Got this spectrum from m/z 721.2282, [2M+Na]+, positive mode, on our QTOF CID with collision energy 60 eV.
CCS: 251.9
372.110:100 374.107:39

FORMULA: C17H20ClN3O3
RDBE: 9
